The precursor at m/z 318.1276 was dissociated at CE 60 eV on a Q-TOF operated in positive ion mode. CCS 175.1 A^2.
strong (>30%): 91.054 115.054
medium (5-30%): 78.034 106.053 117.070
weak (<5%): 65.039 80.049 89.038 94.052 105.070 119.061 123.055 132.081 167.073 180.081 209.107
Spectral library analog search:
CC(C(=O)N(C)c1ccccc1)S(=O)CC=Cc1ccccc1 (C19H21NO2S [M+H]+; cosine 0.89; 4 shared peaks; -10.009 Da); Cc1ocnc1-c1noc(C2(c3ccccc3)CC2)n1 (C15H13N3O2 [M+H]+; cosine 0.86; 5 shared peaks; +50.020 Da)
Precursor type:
[M+H]+
Anyone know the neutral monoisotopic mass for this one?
317.1198
So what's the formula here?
C16H19N3O2S
Assign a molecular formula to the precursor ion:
C16H20N3O2S+
Major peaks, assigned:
209.107 C14H13N2+; 132.081 C9H10N+; 117.070 C9H9+; 115.054 C9H7+; 106.053 C6H6N2+; 91.054 C7H7+; 78.034 C5H4N+
What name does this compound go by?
6-[({bicyclo[4.2.0]octa-1,3,5-trien-7-yl}methyl)amino]-N,N-dimethylpyridine-3-sulfonamide
Top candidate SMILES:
C1c2ccccc2C1CNc1ccc(S(=O)(=O)N(C)C)cn1
